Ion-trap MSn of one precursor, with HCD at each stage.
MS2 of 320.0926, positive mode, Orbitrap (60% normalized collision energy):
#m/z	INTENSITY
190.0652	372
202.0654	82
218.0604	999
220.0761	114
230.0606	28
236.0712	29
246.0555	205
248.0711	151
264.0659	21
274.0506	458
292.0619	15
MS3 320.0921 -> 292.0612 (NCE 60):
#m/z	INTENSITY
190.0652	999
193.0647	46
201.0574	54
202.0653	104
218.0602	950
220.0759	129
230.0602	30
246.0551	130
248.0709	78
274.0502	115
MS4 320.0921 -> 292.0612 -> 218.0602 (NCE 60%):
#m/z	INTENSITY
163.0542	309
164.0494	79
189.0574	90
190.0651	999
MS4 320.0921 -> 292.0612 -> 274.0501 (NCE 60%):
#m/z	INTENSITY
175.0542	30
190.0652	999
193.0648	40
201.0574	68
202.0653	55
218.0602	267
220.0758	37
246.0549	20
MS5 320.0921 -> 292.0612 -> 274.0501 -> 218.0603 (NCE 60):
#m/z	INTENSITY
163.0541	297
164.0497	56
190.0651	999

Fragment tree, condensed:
C19H14NO4+ -(C2H4)-> C17H10NO4+ -(C2H2O3)-> C15H8NO+
C19H14NO4+ -(C2H4)-> C17H10NO4+ -(H2O)-> C17H8NO3+ -(C2O2)-> C15H8NO+
Q: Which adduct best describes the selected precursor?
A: [M+H]+
Q: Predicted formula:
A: C19H13NO4
Q: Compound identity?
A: NQDI-1
Q: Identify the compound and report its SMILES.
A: CCOC(=O)c1c2c3c(cccc3[nH]c1=O)C(=O)c1ccccc1-2
